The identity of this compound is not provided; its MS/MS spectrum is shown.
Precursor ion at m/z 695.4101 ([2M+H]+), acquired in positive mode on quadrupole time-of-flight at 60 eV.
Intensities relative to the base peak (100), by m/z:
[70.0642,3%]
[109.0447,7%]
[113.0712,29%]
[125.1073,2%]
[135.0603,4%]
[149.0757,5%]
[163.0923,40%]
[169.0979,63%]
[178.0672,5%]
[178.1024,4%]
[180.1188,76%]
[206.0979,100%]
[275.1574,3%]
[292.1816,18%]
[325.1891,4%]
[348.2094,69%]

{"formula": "C19H26FN3O2", "smiles": "CCC(=O)N1CCC(NC(=O)N2CCC(c3cccc(F)c3)CC2)C1"}
